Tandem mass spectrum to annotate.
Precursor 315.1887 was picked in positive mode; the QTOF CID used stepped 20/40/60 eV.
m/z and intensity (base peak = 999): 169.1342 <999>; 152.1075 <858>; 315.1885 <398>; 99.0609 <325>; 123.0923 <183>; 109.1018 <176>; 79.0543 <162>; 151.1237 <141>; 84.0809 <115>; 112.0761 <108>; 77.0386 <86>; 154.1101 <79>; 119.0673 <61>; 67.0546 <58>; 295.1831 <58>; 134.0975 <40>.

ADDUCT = [M+H]+
NEUTRAL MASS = 314.1806
PRECURSOR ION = C16H25F2N2O2+
FRAGMENTS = 169.1342 C9H17N2O+, 109.1018 C8H13+, 99.0609 C6H8F+
FORMULA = C16H24F2N2O2
RDBE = 5
SMILES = CC(C)(C)C1OCCC1c1noc(C2CCCC(F)(F)C2)n1
NAME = 3-[(2S,3R)-2-tert-butyloxolan-3-yl]-5-(3,3-difluorocyclohexyl)-1,2,4-oxadiazole
